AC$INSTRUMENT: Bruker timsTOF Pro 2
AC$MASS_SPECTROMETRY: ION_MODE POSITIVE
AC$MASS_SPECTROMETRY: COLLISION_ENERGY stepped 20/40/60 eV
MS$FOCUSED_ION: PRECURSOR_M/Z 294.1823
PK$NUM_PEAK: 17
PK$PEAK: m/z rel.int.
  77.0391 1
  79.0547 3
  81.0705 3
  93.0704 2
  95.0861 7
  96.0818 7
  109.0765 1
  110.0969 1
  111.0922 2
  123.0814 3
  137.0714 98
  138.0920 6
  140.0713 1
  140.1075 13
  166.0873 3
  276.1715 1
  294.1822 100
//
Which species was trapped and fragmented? [M+H]+. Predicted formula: C15H23N3O3. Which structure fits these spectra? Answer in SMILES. Cc1nn(C)c(C)c1C(=O)N1CCCC(CCC(=O)O)C1.
